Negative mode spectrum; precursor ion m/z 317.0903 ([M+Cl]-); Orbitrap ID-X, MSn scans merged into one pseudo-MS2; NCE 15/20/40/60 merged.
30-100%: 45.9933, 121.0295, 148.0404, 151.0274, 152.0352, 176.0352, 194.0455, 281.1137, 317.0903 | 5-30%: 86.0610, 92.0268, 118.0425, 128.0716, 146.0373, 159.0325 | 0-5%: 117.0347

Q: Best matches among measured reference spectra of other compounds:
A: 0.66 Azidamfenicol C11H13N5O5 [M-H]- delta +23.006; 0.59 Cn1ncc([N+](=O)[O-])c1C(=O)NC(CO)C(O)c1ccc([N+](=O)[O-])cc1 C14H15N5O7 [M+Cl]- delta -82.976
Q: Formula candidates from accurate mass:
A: C13H18N2O5 (-2.4 ppm), C14H19FN2OS (+2.4 ppm), C12H24FO2PS (-3.4 ppm), C13H21ClF2O2 (+3.8 ppm); 11 CHNOPSFCl formulas within 5 ppm
Q: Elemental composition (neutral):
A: C13H18N2O5
Q: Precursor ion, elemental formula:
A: C13H18ClN2O5-
Q: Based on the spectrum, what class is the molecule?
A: Benzenoids / Benzene and substituted derivatives
Q: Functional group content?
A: amide; alcohol; nitro; benzene ring
Q: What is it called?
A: Corynecin III
Q: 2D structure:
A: CC(C)C(=O)NC(CO)C(O)c1ccc([N+](=O)[O-])cc1
